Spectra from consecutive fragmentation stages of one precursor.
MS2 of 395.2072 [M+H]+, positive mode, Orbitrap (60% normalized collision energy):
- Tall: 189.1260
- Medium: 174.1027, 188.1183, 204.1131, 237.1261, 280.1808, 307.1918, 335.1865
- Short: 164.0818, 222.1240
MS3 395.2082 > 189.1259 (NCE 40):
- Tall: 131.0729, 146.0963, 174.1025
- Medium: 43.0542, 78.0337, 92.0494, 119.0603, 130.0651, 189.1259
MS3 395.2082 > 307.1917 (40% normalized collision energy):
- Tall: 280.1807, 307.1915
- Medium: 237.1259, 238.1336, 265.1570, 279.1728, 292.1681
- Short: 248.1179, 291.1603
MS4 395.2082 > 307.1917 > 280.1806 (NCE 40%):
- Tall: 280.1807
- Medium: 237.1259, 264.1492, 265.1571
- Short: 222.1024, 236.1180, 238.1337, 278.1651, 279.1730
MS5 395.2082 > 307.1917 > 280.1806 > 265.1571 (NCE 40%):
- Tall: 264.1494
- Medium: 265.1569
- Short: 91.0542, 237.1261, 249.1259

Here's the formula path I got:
C22H27N4O3+ -(C11H12NO3)-> C11H15N3+
C22H27N4O3+ -(C3H4O3)-> C19H23N4+ -(CHN)-> C18H22N3+ -(CH3)-> C17H19N3+
FORMULA	C22H26N4O3
NAME	EiM08-20278
SMILES	COC(=O)C(Cc1ccccc1)NC(=O)c1cc(C(C)C)nc2c1c(C)nn2C
